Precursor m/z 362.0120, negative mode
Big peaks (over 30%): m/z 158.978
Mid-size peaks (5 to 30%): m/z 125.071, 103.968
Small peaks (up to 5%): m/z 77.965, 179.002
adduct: [M-H]-
formula: C13H15Cl2N3O3S
fragments: 158.978 C7H5Cl2-, 125.071 C6H9N2O-, 77.965 NO2S-
smiles: CC(C)(C)c1nc(NS(=O)(=O)Cc2ccc(Cl)cc2Cl)no1
name: N-(5-tert-butyl-1,2,4-oxadiazol-3-yl)-1-(2,4-dichlorophenyl)methanesulfonamide
instrument: Bruker timsTOF Pro 2
collision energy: 60 eV
ccs: 182.1
